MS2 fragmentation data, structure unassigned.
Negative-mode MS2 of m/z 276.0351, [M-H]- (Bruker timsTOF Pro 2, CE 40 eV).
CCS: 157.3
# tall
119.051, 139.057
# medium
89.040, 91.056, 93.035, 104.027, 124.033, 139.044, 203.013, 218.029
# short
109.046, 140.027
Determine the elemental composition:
C10H12FNO5S
Substructures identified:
carboxylic acid; methoxy; sulfonamide; benzene ring; aryl fluoride
Propose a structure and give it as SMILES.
COc1ccc(S(=O)(=O)NCC(=O)O)c(C)c1F
Compound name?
2-(3-fluoro-4-methoxy-2-methylbenzenesulfonamido)acetic acid
